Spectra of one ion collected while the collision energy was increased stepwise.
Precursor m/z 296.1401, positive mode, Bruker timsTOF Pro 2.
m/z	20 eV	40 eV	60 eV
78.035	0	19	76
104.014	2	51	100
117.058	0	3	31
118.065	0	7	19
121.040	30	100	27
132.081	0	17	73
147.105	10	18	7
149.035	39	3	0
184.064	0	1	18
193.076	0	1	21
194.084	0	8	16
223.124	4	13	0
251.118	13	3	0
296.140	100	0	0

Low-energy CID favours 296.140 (C17H18N3O2+), whereas high-energy CID favours 104.014 (C6H2NO+).
ADDUCT	[M+H]+
FORMULA	C17H17N3O2
SMILES	CCc1cccc2c1N(C(=O)c1cccc(C(N)=O)n1)CC2
NAME	6-(7-ethyl-2,3-dihydro-1H-indole-1-carbonyl)pyridine-2-carboxamide
